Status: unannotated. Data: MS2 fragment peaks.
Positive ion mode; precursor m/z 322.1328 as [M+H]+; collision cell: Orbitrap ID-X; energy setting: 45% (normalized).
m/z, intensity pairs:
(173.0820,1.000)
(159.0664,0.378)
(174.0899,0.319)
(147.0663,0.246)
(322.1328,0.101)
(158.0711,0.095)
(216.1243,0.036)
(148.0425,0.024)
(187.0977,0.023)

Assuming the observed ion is [M+H]+, M is 322.1328 - 1.0073 = 321.1255 Da.
Of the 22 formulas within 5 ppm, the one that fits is C14H19N5O2S (-1.3 ppm, RDBE 8).
Observed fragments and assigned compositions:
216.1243 C11H14N5+, loss of C3H6O2S
174.0899 C9H10N4+, loss of C5H10NO2S
173.0820 C9H9N4+, loss of C5H11NO2S
159.0664 C8H7N4+, loss of C6H13NO2S
158.0711 C9H8N3+, loss of C5H12N2O2S
147.0663 C7H7N4+, loss of C7H13NO2S
Likely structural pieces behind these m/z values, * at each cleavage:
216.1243 *N(C)CC1CN(c2ncnc3[nH]ccc23)C1
174.0899 *C1CN(c2ncnc3[nH]ccc23)C1
173.0820 *C1CN(c2ncnc3[nH]ccc23)C1
159.0664 *CN(C*)c1ncnc2[nH]ccc12
Everything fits CN(CC1CN(c2ncnc3[nH]ccc23)C1)S(=O)(=O)C1CC1, a C14H19N5O2S molecule.
